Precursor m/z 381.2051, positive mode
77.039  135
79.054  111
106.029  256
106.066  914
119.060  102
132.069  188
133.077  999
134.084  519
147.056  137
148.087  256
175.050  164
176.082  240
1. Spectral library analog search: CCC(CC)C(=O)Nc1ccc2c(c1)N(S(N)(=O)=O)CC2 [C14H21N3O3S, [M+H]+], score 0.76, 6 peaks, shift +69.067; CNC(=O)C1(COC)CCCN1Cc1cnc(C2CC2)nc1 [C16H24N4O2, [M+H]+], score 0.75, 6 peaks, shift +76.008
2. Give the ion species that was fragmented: [M+H]+
3. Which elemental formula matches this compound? C20H24N6O2
4. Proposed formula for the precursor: C20H25N6O2+
5. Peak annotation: 148.087 C8H10N3+; 134.084 C8H10N2+; 133.077 C8H9N2+
6. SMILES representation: Cc1cc(C(=O)NCc2ccc(N3CCN(C)CC3)nc2)c2c(C)noc2n1
7. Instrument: Bruker timsTOF Pro 2
8. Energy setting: 60 eV
9. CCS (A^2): 179.5
